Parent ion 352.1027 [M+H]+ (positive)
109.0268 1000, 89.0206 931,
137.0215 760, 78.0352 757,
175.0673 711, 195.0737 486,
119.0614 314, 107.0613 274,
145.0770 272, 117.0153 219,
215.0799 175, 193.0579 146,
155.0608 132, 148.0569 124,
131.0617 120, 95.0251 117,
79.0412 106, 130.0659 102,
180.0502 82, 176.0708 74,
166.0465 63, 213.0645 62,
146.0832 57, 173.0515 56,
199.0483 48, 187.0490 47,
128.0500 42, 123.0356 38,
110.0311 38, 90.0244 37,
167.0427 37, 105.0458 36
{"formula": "C15H12F3N5O2", "precursor_ion": "C15H13F3N5O2+", "fragments": "215.0799 C10H10F3N2+; 213.0645 C10H8F3N2+; 193.0579 C7H8F3N2O+; 109.0268 C4H4F3+; 89.0206 C4H3F2+", "smiles": "FC(F)(F)C1(c2nc(-c3cocn3)no2)CCN(c2ccccn2)C1", "instrument": "Bruker timsTOF Pro 2", "collision_energy": "60 eV", "ccs": "167.6"}
